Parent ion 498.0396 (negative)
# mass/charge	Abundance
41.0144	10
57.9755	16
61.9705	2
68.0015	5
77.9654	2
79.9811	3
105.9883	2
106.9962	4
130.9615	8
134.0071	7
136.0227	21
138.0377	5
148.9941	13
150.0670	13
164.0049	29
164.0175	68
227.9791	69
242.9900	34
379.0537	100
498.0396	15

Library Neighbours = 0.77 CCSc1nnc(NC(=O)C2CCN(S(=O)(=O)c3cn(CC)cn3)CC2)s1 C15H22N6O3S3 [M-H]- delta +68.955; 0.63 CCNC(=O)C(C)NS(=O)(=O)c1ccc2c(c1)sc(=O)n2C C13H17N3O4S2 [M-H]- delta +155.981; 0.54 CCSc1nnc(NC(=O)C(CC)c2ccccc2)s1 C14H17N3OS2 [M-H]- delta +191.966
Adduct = [M-H]-
Formula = C18H21N5O4S4
Fragments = 242.9900 C8H7N2O3S2-; 227.9791 C8H6NO3S2-; 164.0175 C8H6NOS-
Rdbe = 11
Smiles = CCSc1nnc(NC(=O)C2CCN(S(=O)(=O)c3ccc4c(c3)sc(=O)n4C)CC2)s1
Instrument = Orbitrap ID-X, MSn scans merged into one pseudo-MS2
Collision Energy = merged NCE 20/40/45/60
